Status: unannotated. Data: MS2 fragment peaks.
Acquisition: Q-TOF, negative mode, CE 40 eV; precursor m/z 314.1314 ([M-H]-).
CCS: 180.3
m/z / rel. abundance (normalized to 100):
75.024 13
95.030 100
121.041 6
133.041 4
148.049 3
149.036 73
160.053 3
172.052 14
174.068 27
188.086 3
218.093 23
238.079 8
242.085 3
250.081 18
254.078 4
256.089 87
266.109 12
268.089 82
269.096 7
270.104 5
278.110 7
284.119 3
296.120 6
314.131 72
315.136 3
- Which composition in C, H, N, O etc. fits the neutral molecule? C17H18FN3O2
- SMILES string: Cc1nc(N2CCOCC2)ccc1NC(=O)c1cccc(F)c1
